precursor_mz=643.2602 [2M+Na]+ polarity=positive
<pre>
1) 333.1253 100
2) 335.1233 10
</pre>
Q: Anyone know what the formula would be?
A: C15H22N2O3S
Q: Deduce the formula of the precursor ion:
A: C30H44N4NaO6S2+
Q: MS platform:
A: Bruker timsTOF Pro 2
Q: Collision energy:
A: 40 eV
Q: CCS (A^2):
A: 258.4
